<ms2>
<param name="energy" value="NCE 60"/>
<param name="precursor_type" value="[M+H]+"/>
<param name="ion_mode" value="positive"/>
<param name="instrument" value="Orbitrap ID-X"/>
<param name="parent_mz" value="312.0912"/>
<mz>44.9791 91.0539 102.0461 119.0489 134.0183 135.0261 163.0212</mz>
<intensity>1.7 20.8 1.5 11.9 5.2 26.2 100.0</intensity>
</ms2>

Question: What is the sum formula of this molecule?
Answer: C15H13N5OS
Question: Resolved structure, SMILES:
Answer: Cc1cc(NCc2cc(-c3ccco3)cs2)n2ncnc2n1
